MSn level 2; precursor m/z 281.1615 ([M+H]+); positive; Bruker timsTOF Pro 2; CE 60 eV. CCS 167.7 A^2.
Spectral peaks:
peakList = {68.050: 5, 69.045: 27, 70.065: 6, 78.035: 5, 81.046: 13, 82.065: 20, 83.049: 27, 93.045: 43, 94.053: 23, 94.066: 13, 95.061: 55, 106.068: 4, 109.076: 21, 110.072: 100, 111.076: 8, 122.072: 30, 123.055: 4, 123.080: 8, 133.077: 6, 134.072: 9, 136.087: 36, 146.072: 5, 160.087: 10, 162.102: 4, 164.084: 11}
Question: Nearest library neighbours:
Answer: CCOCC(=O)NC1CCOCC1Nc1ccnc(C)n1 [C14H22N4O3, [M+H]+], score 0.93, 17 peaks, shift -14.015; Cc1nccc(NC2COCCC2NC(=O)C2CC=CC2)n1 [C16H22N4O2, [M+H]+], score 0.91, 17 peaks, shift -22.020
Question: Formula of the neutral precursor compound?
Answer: C13H20N4O3
Question: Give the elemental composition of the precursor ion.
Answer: C13H21N4O3+
Question: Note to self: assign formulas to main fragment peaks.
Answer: 110.072 C5H8N3+, 95.061 C5H7N2+, 93.045 C5H5N2+
Question: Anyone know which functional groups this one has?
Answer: amide, methoxy, pyrimidine
Question: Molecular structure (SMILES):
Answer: COCC(=O)NC1CCOCC1Nc1ccnc(C)n1
